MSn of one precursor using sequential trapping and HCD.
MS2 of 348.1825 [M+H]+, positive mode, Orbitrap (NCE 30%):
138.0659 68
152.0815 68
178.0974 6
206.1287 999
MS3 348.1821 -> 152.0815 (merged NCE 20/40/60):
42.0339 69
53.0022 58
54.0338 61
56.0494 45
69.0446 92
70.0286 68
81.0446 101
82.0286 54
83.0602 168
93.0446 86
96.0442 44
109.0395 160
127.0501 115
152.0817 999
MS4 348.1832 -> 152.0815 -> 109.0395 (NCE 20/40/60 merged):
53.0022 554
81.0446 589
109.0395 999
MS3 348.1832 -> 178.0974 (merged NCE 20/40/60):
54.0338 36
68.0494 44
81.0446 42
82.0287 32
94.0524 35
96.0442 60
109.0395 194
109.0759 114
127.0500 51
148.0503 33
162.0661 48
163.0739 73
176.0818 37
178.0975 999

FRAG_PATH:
C17H23FN5O2+ -(C10H13FN2O)-> C7H10N3O+ -(C2H5N)-> C5H5N2O+
C17H23FN5O2+ -(C8H11FN2O)-> C9H12N3O+
- Which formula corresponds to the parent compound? C17H22FN5O2
- Identify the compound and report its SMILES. CCc1ncnc(OCC2CCN(c3nccc(OC)n3)CC2)c1F
